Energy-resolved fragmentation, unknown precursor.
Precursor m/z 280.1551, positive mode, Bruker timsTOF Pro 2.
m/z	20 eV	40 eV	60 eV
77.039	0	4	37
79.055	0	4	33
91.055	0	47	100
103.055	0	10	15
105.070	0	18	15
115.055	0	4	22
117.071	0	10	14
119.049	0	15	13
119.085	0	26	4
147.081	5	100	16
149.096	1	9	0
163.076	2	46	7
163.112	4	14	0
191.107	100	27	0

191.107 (C12H15O2+) dominates at low energy and 91.055 (C7H7+) at high energy.
Adduct: [M+H]+
Fragments: 191.107 C12H15O2+; 163.112 C11H15O+; 163.076 C10H11O2+; 147.081 C10H11O+; 119.085 C9H11+; 119.049 C8H7O+; 117.071 C9H9+; 115.055 C9H7+
Formula: C15H21NO4
Smiles: CCOc1cc2c(cc1CN(C)CC(=O)O)OC(C)C2
